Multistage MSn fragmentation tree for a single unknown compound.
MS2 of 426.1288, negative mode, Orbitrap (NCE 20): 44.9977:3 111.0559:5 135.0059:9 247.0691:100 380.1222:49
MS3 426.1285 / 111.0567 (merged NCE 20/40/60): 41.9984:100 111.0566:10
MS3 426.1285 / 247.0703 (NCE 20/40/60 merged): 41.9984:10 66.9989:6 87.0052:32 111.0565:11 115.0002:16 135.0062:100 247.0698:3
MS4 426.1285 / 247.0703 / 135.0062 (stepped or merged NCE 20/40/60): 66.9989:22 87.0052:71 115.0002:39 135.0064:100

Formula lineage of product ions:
C19H19F3N3O5-, minus C14H12F3NO4 gives C5H7N2O-
C19H19F3N3O5-, minus C9H9NO3 gives C10H10F3N2O2-, minus C5H8N2O gives C5H2F3O-
adduct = [M+HCOO]-
formula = C18H18F3N3O3
smiles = Cc1ccc(NC(=O)N2CCN(C(=O)c3ccoc3C(F)(F)F)CC2)cc1
